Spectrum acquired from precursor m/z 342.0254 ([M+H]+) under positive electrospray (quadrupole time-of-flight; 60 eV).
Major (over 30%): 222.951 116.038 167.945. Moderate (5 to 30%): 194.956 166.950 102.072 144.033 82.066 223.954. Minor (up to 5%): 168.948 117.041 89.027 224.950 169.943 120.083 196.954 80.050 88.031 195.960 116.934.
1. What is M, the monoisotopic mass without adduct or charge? 341.0175
2. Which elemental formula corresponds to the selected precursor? C13H14BrFN3O2+
3. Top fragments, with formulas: 194.956 C7H4BrN2+; 102.072 C5H9FN+; 89.027 C3H4FNO+; 82.066 C5H8N+
4. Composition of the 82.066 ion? C5H8N+
5. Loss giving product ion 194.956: C6H10FNO2
6. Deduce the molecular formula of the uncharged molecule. C13H13BrFN3O2
7. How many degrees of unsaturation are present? 8
8. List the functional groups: amide, alcohol, benzene ring, pyrrolidine, pyrazole, aryl bromide
9. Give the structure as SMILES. O=C(c1n[nH]c2ccc(Br)cc12)N1CC(F)CC1CO
